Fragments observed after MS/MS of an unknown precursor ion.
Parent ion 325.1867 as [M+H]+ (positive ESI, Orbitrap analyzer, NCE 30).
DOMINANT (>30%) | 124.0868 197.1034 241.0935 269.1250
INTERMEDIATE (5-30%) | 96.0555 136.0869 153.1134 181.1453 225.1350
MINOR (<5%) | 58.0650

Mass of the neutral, [M+H]+ basis: 325.1867 - 1.0073 = 324.1794 Da
Candidates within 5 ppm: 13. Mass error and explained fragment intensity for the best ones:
C13H26F2N4OS -0.4 ppm, 74%
C15H32O3S2 +0.4 ppm, 69%
C15H24N4O4 -1.0 ppm, 100%
C15H30ClFN2S -2.5 ppm, 45%
C8H21F5N8 -4.7 ppm, 47%
Top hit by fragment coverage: C15H24N4O4 [-1.0 ppm, RDBE 6]
Explaining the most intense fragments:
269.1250 C11H17N4O4+, loss of butene (C4H8)
241.0935 C9H13N4O4+, loss of C6H12
225.1350 C10H17N4O2+, loss of a Boc group, as isobutene + CO2 (C5H8O2)
197.1034 C8H13N4O2+, loss of C7H12O2
153.1134 C7H13N4+, loss of C8H12O4
124.0868 C6H10N3+, loss of C9H15NO4
96.0555 C4H6N3+, loss of C11H19NO4
Q: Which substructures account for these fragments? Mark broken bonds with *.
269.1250 *OC(=O)N1Cc2c(N)nn(C(=O)OCC)c2C1(C)C
241.0935 *OC(=O)N1Cc2c(N)nn(C(=O)O*)c2C1(C)C
225.1350 *N1Cc2c(N)nn(C(=O)OCC)c2C1(C)C
153.1134 *N1Cc2c(N)nn(*)c2C1(C)C
Pretty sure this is CCOC(=O)n1nc(N)c2c1C(C)(C)N(C(=O)OC(C)(C)C)C2 - formula checks out as C15H24N4O4.
What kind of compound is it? Organoheterocyclic compounds / Pyrrolopyrazoles
